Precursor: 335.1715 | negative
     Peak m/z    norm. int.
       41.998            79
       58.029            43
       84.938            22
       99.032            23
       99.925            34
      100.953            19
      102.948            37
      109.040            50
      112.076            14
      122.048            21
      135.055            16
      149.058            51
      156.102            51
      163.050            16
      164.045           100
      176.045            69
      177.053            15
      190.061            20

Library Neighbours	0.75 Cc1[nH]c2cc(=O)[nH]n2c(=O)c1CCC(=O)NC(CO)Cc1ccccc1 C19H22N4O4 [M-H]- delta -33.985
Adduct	[M-H]-
Candidate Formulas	C18H31Cl2F (+0.3 ppm), C11H24F4N4O3 (+1.0 ppm), C15H27F2N2O2P (+2.8 ppm), C16H24N4O4 (-2.9 ppm); 13 CHNOPSFCl formulas within 5 ppm
Formula	C16H24N4O4
Fragments	190.061 C9H8N3O2-; 177.053 C8H7N3O2-; 176.045 C8H6N3O2-; 164.045 C7H6N3O2-; 163.050 C8H7N2O2-; 112.076 C6H10NO-; 58.029 C2H4NO-; 41.998 CNO-
Smiles	CCC(C)C(CO)NC(=O)CCc1c(C)[nH]c2cc(=O)[nH]n2c1=O
Instrument	Orbitrap ID-X
Collision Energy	NCE 60
